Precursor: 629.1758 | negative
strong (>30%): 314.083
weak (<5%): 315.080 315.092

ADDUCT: [2M-H]-
FORMULA: C14H15F2NO5
INSTRUMENT: Bruker timsTOF Pro 2
COLLISION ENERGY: 20 eV
CCS: 234.6
